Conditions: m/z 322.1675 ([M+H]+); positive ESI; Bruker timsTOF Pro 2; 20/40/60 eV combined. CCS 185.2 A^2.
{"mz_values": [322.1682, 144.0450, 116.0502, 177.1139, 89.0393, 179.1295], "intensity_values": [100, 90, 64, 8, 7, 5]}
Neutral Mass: 321.1590
Formula: C18H19N5O
Rdbe: 12
Smiles: CCNc1cc2c(nn1)CCN(C(=O)c1ccc3cc[nH]c3c1)C2
